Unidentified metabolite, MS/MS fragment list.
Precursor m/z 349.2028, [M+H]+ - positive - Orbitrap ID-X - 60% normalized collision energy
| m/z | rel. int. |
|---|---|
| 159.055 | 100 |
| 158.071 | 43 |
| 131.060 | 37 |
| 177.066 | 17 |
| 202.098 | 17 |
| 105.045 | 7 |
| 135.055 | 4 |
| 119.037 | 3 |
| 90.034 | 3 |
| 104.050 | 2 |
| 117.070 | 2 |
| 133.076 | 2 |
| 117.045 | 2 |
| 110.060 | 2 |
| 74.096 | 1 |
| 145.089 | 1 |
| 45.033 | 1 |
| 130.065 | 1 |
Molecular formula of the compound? C21H24N4O
Proposed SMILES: CCc1ccc(C2CNCCN2C(=O)c2nc(C)n3ccccc23)cc1
